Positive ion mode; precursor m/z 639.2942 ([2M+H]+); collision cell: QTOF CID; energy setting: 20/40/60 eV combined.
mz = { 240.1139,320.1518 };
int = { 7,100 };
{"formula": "C18H17N5O", "smiles": "c12nc(-c3cccc(NC(=O)c4cnccn4)c3)cn1CCCC2"}
